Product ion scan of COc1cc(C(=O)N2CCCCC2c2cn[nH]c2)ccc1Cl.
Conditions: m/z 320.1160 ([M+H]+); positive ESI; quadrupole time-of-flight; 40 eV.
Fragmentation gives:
SHORT (≤ 5 %): 81.046; 113.016; 135.092. MEDIUM (5–30 %): 77.039; 111.000; 125.987; 141.011. TALL (> 30 %): 169.006.
